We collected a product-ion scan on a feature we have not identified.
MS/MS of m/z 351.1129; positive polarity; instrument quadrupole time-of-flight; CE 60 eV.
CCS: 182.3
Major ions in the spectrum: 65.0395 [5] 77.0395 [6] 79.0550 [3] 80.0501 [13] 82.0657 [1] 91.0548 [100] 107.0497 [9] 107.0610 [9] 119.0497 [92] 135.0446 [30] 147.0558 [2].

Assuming [M+H]+, what neutral mass results? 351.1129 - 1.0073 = 350.1056 Da.
Taking C15H18N4O4S from the 103 candidates at 10 ppm (+2.1 ppm error, RDBE 9).
Product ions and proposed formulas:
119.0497 C8H7O+, loss of C7H12N4O3S
107.0610 C6H7N2+, loss of C9H12N2O4S
107.0497 C7H7O+, loss of C8H12N4O3S
91.0548 C7H7+, loss of C8H12N4O4S; benzyl/tropylium
80.0501 C5H6N+, loss of C10H13N3O4S
77.0395 C6H5+, loss of C9H14N4O4S; phenyl
65.0395 C5H5+, loss of C10H14N4O4S
Candidate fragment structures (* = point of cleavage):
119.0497 *c1ccc2c(c1)CCO2
The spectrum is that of 4-[(3S,4S)-1-(2,3-dihydro-1-benzofuran-5-sulfonyl)-4-methoxypyrrolidin-3-yl]-1H-1,2,3-triazole, C15H18N4O4S, SMILES COC1CN(S(=O)(=O)c2ccc3c(c2)CCO3)CC1c1c[nH]nn1.
Closely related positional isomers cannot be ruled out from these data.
